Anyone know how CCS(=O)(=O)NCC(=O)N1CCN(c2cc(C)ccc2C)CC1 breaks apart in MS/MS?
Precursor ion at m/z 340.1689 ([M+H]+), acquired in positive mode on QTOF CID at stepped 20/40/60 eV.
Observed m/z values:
125.072 = 5, 132.082 = 13, 133.089 = 10, 148.113 = 24, 160.113 = 14, 191.155 = 18, 297.127 = 5, 340.169 = 100
CCS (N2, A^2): 175.9
